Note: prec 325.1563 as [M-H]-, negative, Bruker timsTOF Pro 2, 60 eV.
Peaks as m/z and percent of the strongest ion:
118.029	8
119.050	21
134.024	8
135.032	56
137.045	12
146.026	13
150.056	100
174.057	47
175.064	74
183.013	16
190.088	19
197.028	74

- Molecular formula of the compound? C19H22N2O3
- Substructure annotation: amide; methoxy; aniline nitrogen; benzene ring; pyrrolidine
- Connectivity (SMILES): COc1cc(OC)cc(N2CCC(NC(=O)c3ccccc3)C2)c1
- Compound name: N-[1-(3,5-dimethoxyphenyl)pyrrolidin-3-yl]benzamide
